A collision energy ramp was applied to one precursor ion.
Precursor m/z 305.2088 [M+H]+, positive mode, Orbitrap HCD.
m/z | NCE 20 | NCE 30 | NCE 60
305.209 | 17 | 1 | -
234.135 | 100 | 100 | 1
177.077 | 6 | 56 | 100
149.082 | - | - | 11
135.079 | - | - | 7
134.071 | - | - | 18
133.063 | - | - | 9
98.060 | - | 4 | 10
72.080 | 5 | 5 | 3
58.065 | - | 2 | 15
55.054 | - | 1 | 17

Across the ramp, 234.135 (C11H16N5O+) is the base peak at the low end and 177.077 (C8H9N4O+) at the high end.
{"formula": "C15H24N6O", "smiles": "N1(C(=O)NCc2ccnc(N3CCN(C)CC3)n2)CCCC1"}
